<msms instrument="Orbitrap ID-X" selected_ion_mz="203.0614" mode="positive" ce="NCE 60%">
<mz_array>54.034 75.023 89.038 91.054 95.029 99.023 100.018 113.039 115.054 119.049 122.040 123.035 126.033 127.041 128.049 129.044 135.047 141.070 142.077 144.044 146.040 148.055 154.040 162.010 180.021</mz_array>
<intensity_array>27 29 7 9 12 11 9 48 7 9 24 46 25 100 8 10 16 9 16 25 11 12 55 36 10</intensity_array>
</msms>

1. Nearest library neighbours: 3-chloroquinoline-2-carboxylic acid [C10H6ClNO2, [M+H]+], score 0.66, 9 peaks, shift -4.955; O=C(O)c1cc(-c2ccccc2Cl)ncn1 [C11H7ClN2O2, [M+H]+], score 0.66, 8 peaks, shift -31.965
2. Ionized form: [M+H-H2O]+
3. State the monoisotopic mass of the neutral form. 220.0648
4. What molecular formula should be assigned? C11H9FN2O2
5. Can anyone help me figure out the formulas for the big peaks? 146.040 C9H5FN+, 95.029 C6H4F+, 75.023 C6H3+
6. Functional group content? carboxylic acid; benzene ring; pyrazole; aryl fluoride
7. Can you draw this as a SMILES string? Cc1cn(-c2ccc(F)cc2)nc1C(=O)O
8. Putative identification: 1-(4-fluorophenyl)-4-methyl-1H-pyrazole-3-carboxylic acid
